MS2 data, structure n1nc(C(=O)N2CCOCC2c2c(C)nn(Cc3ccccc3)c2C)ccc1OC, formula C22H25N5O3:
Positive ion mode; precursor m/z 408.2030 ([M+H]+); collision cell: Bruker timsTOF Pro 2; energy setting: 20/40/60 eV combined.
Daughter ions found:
408.2032:92[C22H26N5O3+] 229.1338:13[C14H17N2O+] 222.0880:27[C10H12N3O3+] 180.0774:56[C8H10N3O2+] 137.0351:36[C6H5N2O2+] 136.0510:14[C6H6N3O+] 109.0399:14[C5H5N2O+] 91.0544:100[C7H7+]
